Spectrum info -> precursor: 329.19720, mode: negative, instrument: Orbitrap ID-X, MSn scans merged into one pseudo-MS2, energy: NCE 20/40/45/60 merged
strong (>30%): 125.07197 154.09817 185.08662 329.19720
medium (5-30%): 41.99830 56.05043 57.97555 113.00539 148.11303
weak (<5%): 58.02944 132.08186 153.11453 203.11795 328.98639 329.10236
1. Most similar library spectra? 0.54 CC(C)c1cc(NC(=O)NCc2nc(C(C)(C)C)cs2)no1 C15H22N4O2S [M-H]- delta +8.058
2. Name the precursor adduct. [M-H]-
3. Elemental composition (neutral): C18H26N4O2
4. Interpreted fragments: 154.09817 C7H12N3O-; 148.11303 C10H14N-; 125.07197 C6H9N2O-
5. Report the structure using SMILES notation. CC(C)(C)c1ccc(NC(=O)N2CC(N3CCNC(=O)C3)C2)cc1
